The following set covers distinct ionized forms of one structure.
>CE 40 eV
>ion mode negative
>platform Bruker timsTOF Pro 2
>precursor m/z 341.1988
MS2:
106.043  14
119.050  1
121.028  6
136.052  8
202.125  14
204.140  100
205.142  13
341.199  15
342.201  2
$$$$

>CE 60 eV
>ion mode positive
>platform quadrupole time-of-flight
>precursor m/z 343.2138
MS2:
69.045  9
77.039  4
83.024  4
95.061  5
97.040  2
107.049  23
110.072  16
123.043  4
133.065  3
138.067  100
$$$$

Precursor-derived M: 342.2061 from 341.1988 as [M-H]-, 342.2065 from 343.2138 as [M+H]+.
1. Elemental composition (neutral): C19H26N4O2
2. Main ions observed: from the [M+H]+ precursor, 138.067 C6H8N3O+; 110.072 C5H8N3+; 107.049 C7H7O+; 95.061 C5H7N2+; 69.045 C3H5N2+
3. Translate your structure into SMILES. Cc1cc(NC(=O)N2CCC(CCc3ccc(O)cc3)CC2)n(C)n1
4. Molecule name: N-(1,3-dimethyl-1H-pyrazol-5-yl)-4-[2-(4-hydroxyphenyl)ethyl]piperidine-1-carboxamide
